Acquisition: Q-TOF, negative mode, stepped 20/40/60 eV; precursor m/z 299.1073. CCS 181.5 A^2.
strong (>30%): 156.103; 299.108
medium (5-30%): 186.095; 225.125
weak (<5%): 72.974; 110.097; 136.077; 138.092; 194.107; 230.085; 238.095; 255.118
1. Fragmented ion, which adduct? [M-H]-
2. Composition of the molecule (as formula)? C13H20N2O4S
3. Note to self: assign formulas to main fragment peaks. 230.085 C10H16NO3S-, 225.125 C11H17N2O3-, 156.103 C8H14NO2-, 138.092 C8H12NO-, 110.097 C7H12N-
4. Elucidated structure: C(=O)(CN1CSCC1=O)N1CCCCC1CCC(=O)O
